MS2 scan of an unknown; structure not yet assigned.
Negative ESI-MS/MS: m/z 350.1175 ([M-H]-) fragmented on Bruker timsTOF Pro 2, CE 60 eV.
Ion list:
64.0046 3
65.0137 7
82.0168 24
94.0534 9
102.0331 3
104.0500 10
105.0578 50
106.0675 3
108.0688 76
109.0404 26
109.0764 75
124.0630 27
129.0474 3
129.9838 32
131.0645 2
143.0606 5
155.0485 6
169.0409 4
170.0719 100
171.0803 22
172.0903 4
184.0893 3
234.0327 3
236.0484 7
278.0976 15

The [M-H]- assignment implies a neutral mass of 350.1175 + 1.0073 = 351.1248 Da.
Entry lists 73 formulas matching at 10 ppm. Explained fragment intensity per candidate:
C17H14FN7O +1.1 ppm, 93%
C16H21N3O4S -1.4 ppm, 100%
C14H15F2N7O2 -2.1 ppm, 93%
C17H22NO5P +3.5 ppm, 98%
C15H19FN5O2P -3.6 ppm, 100%
Equal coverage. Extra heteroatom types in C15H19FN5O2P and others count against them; C16H21N3O4S stands (-1.4 ppm, RDBE 8).
Working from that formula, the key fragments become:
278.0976 C13H16N3O2S-, loss of C3H4O2
236.0484 C10H10N3O2S-, loss of C6H10O2
129.9838 C3H2N2O2S-, loss of C13H18NO2
109.0764 C6H9N2-, loss of C10H11NO4S
104.0500 C7H6N-, loss of C9H14N2O4S
94.0534 C5H6N2-, loss of C11H14NO4S
65.0137 C3HN2-, loss of C13H19NO4S
Which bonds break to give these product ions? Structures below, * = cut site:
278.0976 *N(c1ccc(C)cc1)S(=O)(=O)c1cn(C(C)C)cn1
236.0484 *N(c1ccc(C)cc1)S(=O)(=O)c1cn(*)cn1
129.9838 *n1cnc(S(*)(=O)=O)c1
109.0764 *c1cn(C(C)C)cn1
Formula C16H21N3O4S - structure Cc1ccc(N(CCC(=O)O)S(=O)(=O)c2cn(C(C)C)cn2)cc1.
